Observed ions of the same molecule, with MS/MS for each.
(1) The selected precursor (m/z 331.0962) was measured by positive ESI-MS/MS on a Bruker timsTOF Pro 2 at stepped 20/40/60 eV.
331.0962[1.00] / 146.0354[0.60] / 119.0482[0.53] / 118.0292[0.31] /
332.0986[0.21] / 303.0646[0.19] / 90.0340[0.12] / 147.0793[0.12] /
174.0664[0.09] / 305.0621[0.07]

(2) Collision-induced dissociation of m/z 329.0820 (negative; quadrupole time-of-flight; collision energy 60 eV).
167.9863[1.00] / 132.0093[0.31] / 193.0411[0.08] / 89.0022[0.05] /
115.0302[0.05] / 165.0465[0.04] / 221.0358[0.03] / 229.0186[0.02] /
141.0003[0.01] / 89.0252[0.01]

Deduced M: 330.0889 from 331.0962 as [M+H]+, 330.0893 from 329.0820 as [M-H]-.
{"formula": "C16H15ClN4O2", "fragments": "from the [M+H]+ precursor, 303.0646 C14H12ClN4O2+; 174.0664 C9H8N3O+; 146.0354 C7H4N3O+; 118.0292 C7H4NO+; 90.0340 C6H4N+", "smiles": "CCn1nnc2cc(C(=O)Nc3ccc(OC)c(Cl)c3)ccc21"}
